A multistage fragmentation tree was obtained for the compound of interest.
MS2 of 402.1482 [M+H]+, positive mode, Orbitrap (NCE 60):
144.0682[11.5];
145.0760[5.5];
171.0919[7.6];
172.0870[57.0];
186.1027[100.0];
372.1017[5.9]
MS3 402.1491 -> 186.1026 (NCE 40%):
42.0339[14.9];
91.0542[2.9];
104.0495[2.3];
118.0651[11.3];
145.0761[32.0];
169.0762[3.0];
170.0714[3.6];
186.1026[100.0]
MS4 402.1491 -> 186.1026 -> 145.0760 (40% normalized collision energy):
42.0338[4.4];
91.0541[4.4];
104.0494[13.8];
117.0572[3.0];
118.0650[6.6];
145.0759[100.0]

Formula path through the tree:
C20H24N3O4S+ -(C9H12O4S)-> C11H12N3+ -(C2H3N)-> C9H9N2+
Question: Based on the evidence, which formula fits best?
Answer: C20H23N3O4S
Question: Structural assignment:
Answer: C(C)(NS(=O)(=O)c1cc(OC)c(C)cc1OC)c1ccc(-n2ccnc2)cc1
